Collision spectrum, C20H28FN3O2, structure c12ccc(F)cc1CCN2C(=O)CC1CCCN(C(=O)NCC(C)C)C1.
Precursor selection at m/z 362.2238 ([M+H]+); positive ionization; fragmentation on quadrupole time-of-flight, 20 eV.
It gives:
strong (>30%): 126.092 [C7H12NO+] 263.156 [C15H20FN2O+] 289.135 [C16H18FN2O2+] 362.224 [C20H29FN3O2+]
Ion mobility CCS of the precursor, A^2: 192.3
